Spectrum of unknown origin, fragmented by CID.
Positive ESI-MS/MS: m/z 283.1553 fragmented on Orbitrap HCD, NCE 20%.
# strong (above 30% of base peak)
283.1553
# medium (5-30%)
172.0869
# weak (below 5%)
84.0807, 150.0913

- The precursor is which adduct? [M+H]+
- Molecular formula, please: C16H18N4O
- What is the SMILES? O=C1NCCCCC1Nc1ccnc(-c2ccccc2)n1
